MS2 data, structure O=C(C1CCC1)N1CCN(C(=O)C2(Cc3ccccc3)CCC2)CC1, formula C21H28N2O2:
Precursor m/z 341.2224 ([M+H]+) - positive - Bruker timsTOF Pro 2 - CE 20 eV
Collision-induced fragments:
67.054 3 C5H7+, 91.054 15 C7H7+, 145.102 100 C11H13+, 169.134 7 C9H17N2O+, 173.096 6 C12H13O+, 259.181 5 C16H23N2O+, 341.222 15 C21H29N2O2+
CCS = 184.5
